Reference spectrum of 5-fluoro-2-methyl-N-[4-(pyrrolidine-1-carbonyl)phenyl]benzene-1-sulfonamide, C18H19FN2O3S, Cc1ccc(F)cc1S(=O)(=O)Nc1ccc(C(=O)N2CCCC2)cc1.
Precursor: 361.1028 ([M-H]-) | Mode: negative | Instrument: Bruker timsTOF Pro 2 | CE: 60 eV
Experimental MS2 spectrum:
199.0802 17
198.0719 4
189.1033 100 C11H13N2O-
188.0945 5
187.0877 6 C11H11N2O-
154.9970 27 C7H4FOS-
131.0604 2 C8H7N2-
127.0018 15 C6H4FS-
125.0401 5
124.0331 2
120.0448 2 C7H6NO-
119.0372 5 C7H5NO-
117.0455 3 C7H5N2-
109.0451 4 C7H6F-
108.0373 3 C7H5F-
92.0498 13 C6H6N-
